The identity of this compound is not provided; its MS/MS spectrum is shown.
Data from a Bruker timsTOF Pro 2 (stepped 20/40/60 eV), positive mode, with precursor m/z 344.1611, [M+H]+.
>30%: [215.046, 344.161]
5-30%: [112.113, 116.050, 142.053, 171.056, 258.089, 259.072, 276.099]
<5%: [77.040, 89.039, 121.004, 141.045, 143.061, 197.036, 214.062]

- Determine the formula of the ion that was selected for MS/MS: C18H22N3O4+
- Which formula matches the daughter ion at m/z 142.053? C9H6N2+
- Informative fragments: 77.040 = phenyl
- Formula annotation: C18H21N3O4
- Compute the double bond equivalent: 10
- Detected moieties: carboxylic acid; amide; benzene ring; morpholine; pyrazole
- What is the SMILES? CCCC1CN(C(=O)c2cc(C(=O)O)n(-c3ccccc3)n2)CCO1
